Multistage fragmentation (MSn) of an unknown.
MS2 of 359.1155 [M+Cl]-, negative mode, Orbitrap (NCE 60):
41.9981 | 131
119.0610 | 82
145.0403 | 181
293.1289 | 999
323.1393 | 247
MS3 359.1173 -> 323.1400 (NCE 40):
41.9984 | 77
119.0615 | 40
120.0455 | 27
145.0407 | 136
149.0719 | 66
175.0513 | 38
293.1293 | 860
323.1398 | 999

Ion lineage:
C19H20ClN2O3- -(ClH)-> C19H19N2O3-
1. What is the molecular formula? C19H20N2O3
2. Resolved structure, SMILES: C1OCCc2ncc(NC(=O)c3cccc(C4CCOC4)c3)cc21
